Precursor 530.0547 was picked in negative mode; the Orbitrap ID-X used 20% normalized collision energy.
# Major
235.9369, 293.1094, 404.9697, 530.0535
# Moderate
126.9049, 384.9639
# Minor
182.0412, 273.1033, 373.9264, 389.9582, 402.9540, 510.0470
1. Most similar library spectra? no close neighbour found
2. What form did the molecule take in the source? [M-H]-
3. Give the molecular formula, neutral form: C21H21F3IN3O2
4. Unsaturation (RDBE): 11
5. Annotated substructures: amide; alcohol; secondary amine; aniline nitrogen; benzene ring; piperidine; aryl fluoride
6. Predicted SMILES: O=C(c1ccc(F)c(F)c1Nc1ccc(I)cc1F)N1CC(O)(C2CCCCN2)C1
7. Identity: Cobimetinib
